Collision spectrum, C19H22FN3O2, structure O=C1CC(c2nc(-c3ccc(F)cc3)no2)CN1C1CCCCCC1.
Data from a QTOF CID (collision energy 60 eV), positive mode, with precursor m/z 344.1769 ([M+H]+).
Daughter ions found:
[84.0452, 100.0]
[137.0516, 95.1]
[95.0298, 51.1]
[191.0620, 19.1]
[148.0560, 17.9]
[110.0408, 10.3]
[74.0164, 6.6]
[149.0539, 6.5]
[75.0240, 5.4]
[146.0416, 4.9]
[112.0418, 4.5]
[94.0289, 4.1]
